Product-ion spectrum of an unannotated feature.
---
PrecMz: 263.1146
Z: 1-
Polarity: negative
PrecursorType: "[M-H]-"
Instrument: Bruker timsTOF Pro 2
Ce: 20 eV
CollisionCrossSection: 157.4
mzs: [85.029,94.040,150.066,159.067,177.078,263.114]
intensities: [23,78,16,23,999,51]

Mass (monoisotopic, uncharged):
264.1222
Q: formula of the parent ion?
C12H15N4O3-
What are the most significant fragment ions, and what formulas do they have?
177.078 C8H9N4O-, 94.040 C4H4N3-
What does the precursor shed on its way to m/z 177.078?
C4H6O2
Suggest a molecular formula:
C12H16N4O3
Proposed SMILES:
CC(CN(C(=O)c1nccnc1N)C1CC1)C(=O)O
Name:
3-[1-(3-aminopyrazin-2-yl)-N-cyclopropylformamido]-2-methylpropanoic acid
